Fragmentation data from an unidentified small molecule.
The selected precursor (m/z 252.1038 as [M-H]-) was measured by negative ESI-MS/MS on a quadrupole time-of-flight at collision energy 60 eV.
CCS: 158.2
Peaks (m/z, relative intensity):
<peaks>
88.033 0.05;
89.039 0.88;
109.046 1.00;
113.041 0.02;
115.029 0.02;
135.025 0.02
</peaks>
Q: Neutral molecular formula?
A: C13H16FNO3
Q: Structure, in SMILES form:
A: O=C(Cc1cccc(F)c1)NCC1(O)CCOC1
